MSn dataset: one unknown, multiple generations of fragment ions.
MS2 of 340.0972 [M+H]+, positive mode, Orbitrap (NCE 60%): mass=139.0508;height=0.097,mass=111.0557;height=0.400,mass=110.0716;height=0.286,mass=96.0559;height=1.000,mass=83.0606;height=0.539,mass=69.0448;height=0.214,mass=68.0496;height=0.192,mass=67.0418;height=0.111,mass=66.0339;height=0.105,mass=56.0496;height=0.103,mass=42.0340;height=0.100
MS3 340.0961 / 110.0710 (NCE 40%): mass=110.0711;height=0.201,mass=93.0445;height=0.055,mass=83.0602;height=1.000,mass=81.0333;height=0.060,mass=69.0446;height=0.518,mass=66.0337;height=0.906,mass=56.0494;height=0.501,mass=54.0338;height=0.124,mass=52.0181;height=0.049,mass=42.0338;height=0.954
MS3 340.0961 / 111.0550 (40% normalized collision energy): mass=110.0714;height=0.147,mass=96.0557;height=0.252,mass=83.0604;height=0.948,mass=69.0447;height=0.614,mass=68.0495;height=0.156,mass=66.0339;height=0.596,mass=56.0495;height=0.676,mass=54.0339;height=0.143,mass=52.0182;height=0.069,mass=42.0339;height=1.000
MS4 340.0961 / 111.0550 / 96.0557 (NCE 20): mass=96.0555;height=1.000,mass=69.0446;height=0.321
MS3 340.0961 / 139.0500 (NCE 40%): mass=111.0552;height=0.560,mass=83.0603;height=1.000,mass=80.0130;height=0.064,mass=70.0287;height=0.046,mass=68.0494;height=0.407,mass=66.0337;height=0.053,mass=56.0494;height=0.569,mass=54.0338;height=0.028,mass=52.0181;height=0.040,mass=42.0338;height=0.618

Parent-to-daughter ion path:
C14H18N3O5S+, minus C9H10O5S gives C5H8N3+
C14H18N3O5S+, minus C9H11NO4S gives C5H7N2O+
C14H18N3O5S+, minus C8H11NO3S gives C6H7N2O2+
formula: C14H17N3O5S
smiles: CCOc1ccc(S(=O)(=O)NC(C(=O)O)c2cnn(C)c2)cc1
